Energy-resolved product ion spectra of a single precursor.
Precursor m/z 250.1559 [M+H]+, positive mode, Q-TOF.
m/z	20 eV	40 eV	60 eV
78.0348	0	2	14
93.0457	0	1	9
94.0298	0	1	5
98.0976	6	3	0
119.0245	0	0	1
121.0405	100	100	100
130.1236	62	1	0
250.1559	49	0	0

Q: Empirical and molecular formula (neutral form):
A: C13H19N3O2
Q: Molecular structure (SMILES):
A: C1CC(COC)CN(C(=O)Nc2cccnc2)C1
